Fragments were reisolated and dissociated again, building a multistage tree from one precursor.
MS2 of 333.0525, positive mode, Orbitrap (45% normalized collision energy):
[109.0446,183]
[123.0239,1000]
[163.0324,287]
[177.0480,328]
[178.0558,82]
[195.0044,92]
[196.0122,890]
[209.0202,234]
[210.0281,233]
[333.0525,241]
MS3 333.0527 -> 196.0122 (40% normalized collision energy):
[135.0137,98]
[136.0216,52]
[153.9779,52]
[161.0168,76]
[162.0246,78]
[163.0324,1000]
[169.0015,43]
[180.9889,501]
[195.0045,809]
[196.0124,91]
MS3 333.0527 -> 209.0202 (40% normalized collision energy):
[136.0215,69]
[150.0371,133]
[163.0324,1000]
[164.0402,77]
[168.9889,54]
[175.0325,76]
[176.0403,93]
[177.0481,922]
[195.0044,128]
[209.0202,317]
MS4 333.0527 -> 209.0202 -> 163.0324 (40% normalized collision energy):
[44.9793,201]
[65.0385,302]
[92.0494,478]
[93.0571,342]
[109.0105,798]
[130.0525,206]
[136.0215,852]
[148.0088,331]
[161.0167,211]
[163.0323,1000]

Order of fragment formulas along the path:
C16H14FN2OS2+ -(C8H6FO)-> C8H8N2S2+
C16H14FN2OS2+ -(C7H5FO)-> C9H9N2S2+ -(CH2S)-> C8H7N2S+
ADDUCT: [M+H]+
FORMULA: C16H13FN2OS2
NAME: 2-[(5,6-dimethylthieno[2,3-d]pyrimidin-4-yl)sulfanyl]-1-(2-fluorophenyl)ethanone
SMILES: Cc1sc2ncnc(SCC(=O)c3ccccc3F)c2c1C
